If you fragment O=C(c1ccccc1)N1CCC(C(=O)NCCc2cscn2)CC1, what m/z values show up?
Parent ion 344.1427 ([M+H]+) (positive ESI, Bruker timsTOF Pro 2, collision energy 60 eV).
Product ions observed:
intense (30-100%):
105.0339 [C7H5O+], 77.0388 [C6H5+]
moderate (5-30%):
112.0221 [C5H6NS+]
faint (0-5%):
100.0226 [C4H6NS+], 85.0108
